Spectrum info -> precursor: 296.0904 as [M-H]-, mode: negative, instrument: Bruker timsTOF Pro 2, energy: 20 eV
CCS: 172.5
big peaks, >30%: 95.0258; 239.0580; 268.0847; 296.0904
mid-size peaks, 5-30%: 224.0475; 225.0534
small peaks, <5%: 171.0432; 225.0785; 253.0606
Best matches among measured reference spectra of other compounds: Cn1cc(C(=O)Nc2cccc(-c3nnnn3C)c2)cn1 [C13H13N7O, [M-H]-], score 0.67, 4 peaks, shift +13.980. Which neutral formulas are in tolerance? C6H16F4N5O2P (-0.3 ppm), C13H11N7O2 (+0.9 ppm), C7H17Cl2N9 (-2.4 ppm), C12H15N3O6 (+5.4 ppm), C15H17F2NOS (-7.5 ppm); 39 CHNOPSFCl formulas within 10 ppm. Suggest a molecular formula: C13H11N7O2. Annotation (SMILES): Cn1nnnc1-c1cccc(NC(=O)c2ccc(=O)[nH]n2)c1.
